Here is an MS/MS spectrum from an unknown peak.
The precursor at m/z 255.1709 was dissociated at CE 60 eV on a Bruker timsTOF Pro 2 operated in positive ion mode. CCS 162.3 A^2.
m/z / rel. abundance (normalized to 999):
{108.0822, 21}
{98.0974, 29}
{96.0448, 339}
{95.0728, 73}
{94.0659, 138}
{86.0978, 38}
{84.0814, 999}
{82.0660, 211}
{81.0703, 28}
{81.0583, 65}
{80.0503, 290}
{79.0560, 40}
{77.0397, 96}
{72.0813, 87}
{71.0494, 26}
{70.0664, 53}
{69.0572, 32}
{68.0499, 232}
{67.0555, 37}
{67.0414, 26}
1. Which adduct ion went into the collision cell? [M+H]+
2. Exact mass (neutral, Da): 254.1630
3. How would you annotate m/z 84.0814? C5H10N+
4. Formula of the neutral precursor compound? C13H22N2O3
5. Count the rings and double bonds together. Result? 4
6. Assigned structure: C1(COC)CN(Cc2cnoc2C)CC(C)(C)O1
7. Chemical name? 6-(methoxymethyl)-2,2-dimethyl-4-[(5-methyl-1,2-oxazol-4-yl)methyl]morpholine
